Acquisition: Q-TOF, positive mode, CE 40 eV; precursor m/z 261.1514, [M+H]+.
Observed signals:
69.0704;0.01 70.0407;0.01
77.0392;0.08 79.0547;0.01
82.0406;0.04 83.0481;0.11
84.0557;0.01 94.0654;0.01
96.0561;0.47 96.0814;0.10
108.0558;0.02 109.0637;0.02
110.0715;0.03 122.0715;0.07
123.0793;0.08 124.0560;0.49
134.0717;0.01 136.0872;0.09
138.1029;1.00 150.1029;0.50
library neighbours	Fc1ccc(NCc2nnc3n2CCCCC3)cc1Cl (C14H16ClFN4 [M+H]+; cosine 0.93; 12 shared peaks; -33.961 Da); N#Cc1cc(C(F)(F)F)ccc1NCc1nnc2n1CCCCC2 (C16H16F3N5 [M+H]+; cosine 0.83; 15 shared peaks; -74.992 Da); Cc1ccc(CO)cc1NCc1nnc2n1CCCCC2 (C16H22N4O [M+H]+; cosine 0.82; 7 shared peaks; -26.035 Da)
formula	C14H17FN4
fragments	150.1029 C8H12N3+, 138.1029 C7H12N3+, 124.0560 C7H7FN+, 96.0561 C4H6N3+, 83.0481 C3H5N3+
groups	aniline nitrogen, benzene ring, aryl fluoride
smiles	Fc1ccccc1NCc1nnc2n1CCCCC2
